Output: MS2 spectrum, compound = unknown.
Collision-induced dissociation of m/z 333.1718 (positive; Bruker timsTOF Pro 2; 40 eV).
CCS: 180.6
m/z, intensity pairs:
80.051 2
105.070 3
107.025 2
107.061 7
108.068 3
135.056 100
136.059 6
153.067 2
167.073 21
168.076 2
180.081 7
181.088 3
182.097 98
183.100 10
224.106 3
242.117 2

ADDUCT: [M+H]+
FORMULA: C20H20N4O
SMILES: O=C(NC(Cc1ccccc1)c1ccccn1)c1cn2c(n1)CCC2
NAME: N-[2-phenyl-1-(pyridin-2-yl)ethyl]-5H,6H,7H-pyrrolo[1,2-a]imidazole-2-carboxamide
